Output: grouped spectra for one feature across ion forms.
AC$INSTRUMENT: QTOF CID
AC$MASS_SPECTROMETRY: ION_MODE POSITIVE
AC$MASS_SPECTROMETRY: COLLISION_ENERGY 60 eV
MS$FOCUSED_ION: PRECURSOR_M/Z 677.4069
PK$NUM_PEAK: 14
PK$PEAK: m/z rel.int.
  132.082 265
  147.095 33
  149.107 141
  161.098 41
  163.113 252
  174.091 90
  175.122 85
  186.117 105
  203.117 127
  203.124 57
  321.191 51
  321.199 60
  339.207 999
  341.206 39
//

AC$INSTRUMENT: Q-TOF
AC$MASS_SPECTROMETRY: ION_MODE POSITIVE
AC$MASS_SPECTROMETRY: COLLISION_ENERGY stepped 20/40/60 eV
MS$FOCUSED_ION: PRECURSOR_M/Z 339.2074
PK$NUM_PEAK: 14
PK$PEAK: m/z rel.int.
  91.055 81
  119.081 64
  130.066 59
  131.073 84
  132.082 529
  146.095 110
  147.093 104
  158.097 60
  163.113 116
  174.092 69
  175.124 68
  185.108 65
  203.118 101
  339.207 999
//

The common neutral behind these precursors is 338.1998 from 677.4069 as [2M+H]+, 338.2001 from 339.2074 as [M+H]+.
- What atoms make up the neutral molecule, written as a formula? C21H26N2O2
- Can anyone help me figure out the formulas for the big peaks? from the [2M+H]+ precursor, 339.207 C21H27N2O2+; 186.117 C12H14N2+; 163.113 C11H15O+; 149.107 C9H13N2+; 132.082 C9H10N+
- Elucidated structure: CC(Oc1cccc(C(C)C)c1)C(=O)Nc1cccc2c1CNCC2
